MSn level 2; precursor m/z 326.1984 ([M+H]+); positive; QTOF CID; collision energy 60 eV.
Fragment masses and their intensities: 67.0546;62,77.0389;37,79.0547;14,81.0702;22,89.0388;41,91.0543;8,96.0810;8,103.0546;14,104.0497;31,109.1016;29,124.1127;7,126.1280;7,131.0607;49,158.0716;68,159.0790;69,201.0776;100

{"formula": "C18H23N5O", "smiles": "O=C(NCc1cccc(-n2cncn2)c1)N1CCCC2CCCC21"}
